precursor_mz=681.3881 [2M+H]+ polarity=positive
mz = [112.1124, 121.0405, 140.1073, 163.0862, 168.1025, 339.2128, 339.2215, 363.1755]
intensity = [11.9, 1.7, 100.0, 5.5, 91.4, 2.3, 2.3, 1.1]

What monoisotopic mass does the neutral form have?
340.1899
Suggest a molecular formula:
C19H24N4O2
Suggested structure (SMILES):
Cc1n[nH]c(-c2ccccc2)c1NC(=O)CN1CCCCCCC1=O
Molecule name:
N-(3-methyl-5-phenyl-1H-pyrazol-4-yl)-2-(2-oxoazocan-1-yl)acetamide
MS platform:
Bruker timsTOF Pro 2
Energy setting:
60 eV
Collision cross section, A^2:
257.7
